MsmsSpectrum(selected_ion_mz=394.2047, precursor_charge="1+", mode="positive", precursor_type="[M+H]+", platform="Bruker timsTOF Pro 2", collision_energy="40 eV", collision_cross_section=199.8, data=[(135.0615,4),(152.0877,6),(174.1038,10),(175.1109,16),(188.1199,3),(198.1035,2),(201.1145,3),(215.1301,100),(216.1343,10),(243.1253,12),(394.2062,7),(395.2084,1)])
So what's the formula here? C22H24FN5O. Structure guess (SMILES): n1(-c2nc(C)cc(C)n2)nc(C)c(CC(=O)NC2(c3cccc(F)c3)CC2)c1C. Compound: 2-[1-(4,6-dimethylpyrimidin-2-yl)-3,5-dimethyl-1H-pyrazol-4-yl]-N-[1-(3-fluorophenyl)cyclopropyl]acetamide.
